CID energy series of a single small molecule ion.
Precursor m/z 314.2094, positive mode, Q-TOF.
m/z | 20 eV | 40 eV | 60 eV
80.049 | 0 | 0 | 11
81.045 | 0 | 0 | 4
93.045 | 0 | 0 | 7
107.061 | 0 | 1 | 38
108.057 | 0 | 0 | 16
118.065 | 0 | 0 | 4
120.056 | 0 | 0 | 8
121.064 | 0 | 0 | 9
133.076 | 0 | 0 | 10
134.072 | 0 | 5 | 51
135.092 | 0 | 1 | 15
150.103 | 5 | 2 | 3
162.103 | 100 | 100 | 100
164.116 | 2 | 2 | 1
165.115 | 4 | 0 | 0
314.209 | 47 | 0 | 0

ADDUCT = [M+H]+
FRAGMENTS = 162.103 C9H12N3+; 134.072 C7H8N3+; 133.076 C8H9N2+; 108.057 C5H6N3+; 107.061 C6H7N2+
FORMULA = C16H23N7
NAME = 2-methyl-N-{[2-(pyrrolidin-1-yl)pyrimidin-5-yl]methyl}-5H,6H,7H,8H-[1,2,4]triazolo[1,5-a]pyridin-6-amine
SMILES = Cc1nc2n(n1)CC(NCc1cnc(N3CCCC3)nc1)CC2
